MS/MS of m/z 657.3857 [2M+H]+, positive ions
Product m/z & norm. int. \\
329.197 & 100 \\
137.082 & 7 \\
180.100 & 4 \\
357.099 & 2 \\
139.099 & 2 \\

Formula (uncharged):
C18H24N4O2
Functional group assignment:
amide, benzene ring
Predicted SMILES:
Cc1ccc(C(C)C)cc1OCC(=O)N1CCn2c(C)nnc2C1
Which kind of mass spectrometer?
Bruker timsTOF Pro 2
Which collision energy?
20/40/60 eV combined
CCS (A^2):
254.8
